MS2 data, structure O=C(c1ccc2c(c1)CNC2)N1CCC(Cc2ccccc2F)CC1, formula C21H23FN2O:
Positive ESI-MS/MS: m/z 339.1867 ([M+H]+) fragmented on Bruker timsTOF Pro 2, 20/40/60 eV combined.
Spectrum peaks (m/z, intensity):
91.0550 17
109.0454 27
117.0578 16
118.0656 13
119.0499 5
144.0448 7
146.0606 56
339.1880 100
